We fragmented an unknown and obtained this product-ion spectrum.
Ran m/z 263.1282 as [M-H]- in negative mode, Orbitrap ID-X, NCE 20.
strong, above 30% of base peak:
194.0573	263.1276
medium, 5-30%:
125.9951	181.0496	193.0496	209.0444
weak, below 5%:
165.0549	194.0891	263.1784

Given [M-H]-, one obtains M = 263.1282 + 1.0073 = 264.1355 Da.
Note: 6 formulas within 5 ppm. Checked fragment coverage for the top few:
C10H21ClN4O2 +0.7 ppm, 0%
C13H22F2OS -1.8 ppm, 83%
C16H21FS +2.6 ppm, 0%
C15H20O4 -2.6 ppm, 83%
C8H17FN6O3 +3.3 ppm, 2%
Fragment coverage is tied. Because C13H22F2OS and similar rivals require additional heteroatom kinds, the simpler C15H20O4 is chosen (-2.6 ppm; RDBE 6).
Product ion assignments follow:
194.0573 C10H10O4-, loss of C5H9
193.0496 C10H9O4-, loss of C5H10
181.0496 C9H9O4-, loss of C6H10
125.9951 C5H2O4-, loss of C10H17
The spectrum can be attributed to hulupinic acid, C15H20O4, C1(O)=C(O)C(=O)C(CC=C(C)C)(CC=C(C)C)C1=O.
Other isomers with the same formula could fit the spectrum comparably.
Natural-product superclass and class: Terpenoids; Meroterpenoids
Occurrence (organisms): Humulus lupulus
